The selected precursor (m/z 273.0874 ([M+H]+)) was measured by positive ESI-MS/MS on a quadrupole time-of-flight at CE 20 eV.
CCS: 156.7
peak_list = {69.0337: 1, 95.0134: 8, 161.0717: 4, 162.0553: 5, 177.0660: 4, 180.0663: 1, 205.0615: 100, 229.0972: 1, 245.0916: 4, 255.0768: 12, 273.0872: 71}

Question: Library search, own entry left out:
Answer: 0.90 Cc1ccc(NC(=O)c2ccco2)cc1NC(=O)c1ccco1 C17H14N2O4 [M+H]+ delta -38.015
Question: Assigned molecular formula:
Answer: C14H12N2O4
Question: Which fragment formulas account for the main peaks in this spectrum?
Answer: 255.0768 C14H11N2O3+; 205.0615 C10H9N2O3+; 95.0134 C5H3O2+
Question: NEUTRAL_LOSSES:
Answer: H2O (water) to 255.0768
Question: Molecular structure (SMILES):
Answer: c1(C(=O)Nc2cccc(N3CCOC3=O)c2)ccco1
Question: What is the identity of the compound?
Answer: N-[3-(2-oxo-1,3-oxazolidin-3-yl)phenyl]furan-2-carboxamide
